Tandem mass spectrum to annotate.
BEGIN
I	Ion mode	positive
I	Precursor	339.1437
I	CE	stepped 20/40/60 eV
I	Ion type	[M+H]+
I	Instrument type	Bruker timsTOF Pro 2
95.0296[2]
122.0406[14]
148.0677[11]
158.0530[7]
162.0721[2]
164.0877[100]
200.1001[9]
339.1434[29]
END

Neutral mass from [M+H]+: 339.1437 - 1.0073 = 338.1364 Da.
Mass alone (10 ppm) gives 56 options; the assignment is C16H17F3N4O, error +2.9 ppm, RDBE 9.
The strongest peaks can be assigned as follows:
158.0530 C6H6F2N3+, loss of C10H12FNO
148.0677 C5H8F2N3+, loss of C11H10FNO
122.0406 C7H5FN+, loss of C9H13F2N3O
Suggested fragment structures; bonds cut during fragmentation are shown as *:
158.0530 *C(*)Nc1ccn(CC(F)F)n1
148.0677 *Nc1ccn(CC(F)F)n1
122.0406 *CN(*)c1ccccc1F
In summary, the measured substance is O=C1C(Nc2ccn(CC(F)F)n2)CCCN1c1ccccc1F, of composition C16H17F3N4O.
